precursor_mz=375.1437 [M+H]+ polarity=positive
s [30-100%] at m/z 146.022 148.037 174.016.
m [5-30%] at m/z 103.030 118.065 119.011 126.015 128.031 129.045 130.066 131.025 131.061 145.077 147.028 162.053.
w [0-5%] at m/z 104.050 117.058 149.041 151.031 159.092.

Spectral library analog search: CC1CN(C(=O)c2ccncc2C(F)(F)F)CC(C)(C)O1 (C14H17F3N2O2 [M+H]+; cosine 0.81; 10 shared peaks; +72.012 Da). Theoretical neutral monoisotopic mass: 374.1354. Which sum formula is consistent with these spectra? C19H17F3N4O. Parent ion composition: C19H18F3N4O+. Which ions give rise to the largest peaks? 174.016 C7H3F3NO+; 148.037 C6H5F3N+; 146.022 C6H3F3N+; 131.025 C7H3N2O+; 126.015 C6H2F2N+. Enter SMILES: N#Cc1ccccc1N1CCCN(C(=O)c2ccncc2C(F)(F)F)CC1. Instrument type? Bruker timsTOF Pro 2. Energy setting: 60 eV. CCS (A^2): 181.6.
